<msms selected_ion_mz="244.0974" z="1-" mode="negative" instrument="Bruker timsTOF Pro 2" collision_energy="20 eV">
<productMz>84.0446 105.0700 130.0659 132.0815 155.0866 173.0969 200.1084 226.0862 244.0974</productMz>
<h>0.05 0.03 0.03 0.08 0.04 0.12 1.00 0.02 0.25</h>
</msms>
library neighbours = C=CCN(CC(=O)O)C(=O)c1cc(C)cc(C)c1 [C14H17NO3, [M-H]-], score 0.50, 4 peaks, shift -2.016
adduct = [M-H]-
formula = C14H15NO3
precursor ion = C14H14NO3-
fragments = 200.1084 C13H14NO-; 173.0969 C12H13O-; 132.0815 C9H10N-; 130.0659 C9H8N-; 105.0700 C8H9-; 84.0446 C4H6NO-
smiles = O=C(O)C1CC1C(=O)NCC1Cc2ccccc21
